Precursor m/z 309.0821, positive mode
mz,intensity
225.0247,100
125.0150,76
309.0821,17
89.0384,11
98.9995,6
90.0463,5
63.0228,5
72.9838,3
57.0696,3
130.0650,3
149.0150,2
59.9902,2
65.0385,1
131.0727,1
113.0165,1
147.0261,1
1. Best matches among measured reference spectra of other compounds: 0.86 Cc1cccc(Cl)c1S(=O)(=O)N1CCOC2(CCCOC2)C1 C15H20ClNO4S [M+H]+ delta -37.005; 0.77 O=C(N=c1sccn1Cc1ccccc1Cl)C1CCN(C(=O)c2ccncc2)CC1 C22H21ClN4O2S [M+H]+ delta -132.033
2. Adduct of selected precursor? [M+H]+
3. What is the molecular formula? C15H17ClN2OS
4. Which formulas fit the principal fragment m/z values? 225.0247 C10H10ClN2S+, 125.0150 C7H6Cl+, 90.0463 C7H6+, 89.0384 C7H5+, 57.0696 C4H9+
5. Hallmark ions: 125.0150 = chlorobenzyl; 57.0696 = butyl cation
6. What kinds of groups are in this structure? amide; benzene ring; thiazole; aryl chloride
7. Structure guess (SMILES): CCCCC(=O)Nc1ncc(Cc2ccccc2Cl)s1
8. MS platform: Orbitrap ID-X, MSn scans merged into one pseudo-MS2
9. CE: NCE 20/30/40/60 merged
